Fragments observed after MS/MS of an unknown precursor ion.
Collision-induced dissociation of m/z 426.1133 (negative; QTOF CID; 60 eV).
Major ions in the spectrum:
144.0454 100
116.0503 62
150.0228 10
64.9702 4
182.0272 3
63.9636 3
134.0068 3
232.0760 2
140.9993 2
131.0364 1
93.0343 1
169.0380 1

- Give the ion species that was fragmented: [M-H]-
- Empirical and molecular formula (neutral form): C21H21N3O5S
- Best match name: 2-hydroxy-N-{[2-(morpholine-4-sulfonyl)phenyl]methyl}quinoline-4-carboxamide
- SMILES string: O=C(NCc1ccccc1S(=O)(=O)N1CCOCC1)c1cc(O)nc2ccccc12
